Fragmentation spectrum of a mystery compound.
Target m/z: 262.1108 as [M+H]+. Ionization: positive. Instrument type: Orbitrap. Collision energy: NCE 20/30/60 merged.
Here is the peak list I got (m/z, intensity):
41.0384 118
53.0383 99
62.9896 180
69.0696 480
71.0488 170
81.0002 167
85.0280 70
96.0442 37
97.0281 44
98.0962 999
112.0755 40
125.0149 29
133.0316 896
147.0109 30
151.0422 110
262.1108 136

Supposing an [M+H]+ ion, M works out to 262.1108 - 1.0073 = 261.1035 Da.
5 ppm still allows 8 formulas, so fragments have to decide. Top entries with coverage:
C11H19NO4S +0.2 ppm, 99%
C9H13F2N5O2 -0.8 ppm, 89%
C10H17FN3O2P -2.8 ppm, 63%
C12H12FN5O +3.6 ppm, 59%
The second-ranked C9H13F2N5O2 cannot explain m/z 62.9896, whereas C11H19NO4S assigns it as CH3OS+.
Fragments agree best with C11H19NO4S, which has 3 rings plus double bonds and a +0.2 ppm error.
Product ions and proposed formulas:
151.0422 C5H11O3S+, loss of C6H9NO
133.0316 C5H9O2S+, loss of C6H11NO2
98.0962 C6H12N+, loss of C5H8O4S
81.0002 CH5O2S+, loss of C10H15NO2
71.0488 C4H7O+, loss of C7H13NO3S
69.0696 C5H9+, loss of C6H11NO4S
62.9896 CH3OS+, loss of C10H17NO3
53.0383 C4H5+, loss of C7H15NO4S
41.0384 C3H5+, loss of C8H15NO4S
Structure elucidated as CS(=O)(=O)CC1(C(=O)NC2CCCC2)COC1; its formula is C11H19NO4S.
